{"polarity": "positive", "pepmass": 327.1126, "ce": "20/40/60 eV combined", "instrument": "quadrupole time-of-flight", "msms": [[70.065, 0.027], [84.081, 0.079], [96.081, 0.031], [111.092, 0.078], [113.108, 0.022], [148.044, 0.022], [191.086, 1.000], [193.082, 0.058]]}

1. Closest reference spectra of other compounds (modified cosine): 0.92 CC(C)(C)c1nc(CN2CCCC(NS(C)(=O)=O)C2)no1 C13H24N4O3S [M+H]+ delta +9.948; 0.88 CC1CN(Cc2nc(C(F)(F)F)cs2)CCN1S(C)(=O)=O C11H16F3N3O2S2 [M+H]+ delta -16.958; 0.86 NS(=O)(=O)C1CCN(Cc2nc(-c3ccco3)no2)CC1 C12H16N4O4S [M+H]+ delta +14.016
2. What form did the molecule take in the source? [M+H]+
3. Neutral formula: C13H18N4O4S
4. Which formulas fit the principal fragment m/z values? 191.086 C7H15N2O2S+; 111.092 C6H11N2+; 96.081 C6H10N+; 84.081 C5H10N+
5. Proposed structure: CS(=O)(=O)NC1CCCN(Cc2nc(-c3ccco3)no2)C1
